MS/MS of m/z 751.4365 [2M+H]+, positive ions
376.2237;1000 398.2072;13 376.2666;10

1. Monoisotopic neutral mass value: 375.2158
2. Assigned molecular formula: C20H29N3O4
3. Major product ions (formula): 376.2237 C20H30N3O4+
4. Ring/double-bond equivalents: 8
5. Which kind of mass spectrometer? Bruker timsTOF Pro 2
6. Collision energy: 20 eV
7. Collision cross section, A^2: 268.4
